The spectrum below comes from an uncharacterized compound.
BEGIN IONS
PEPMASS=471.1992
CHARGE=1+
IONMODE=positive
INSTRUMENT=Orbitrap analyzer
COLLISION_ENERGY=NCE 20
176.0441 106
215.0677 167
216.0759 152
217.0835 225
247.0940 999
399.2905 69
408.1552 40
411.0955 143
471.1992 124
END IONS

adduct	[M+Na]+
formula	C24H32O8
smiles	C=CCC1=CC2(OC)C(=O)C(OC)(OC)C1C1C(OC)(OC)C(=O)C(OC)=CC12CC=C
name	Asatone
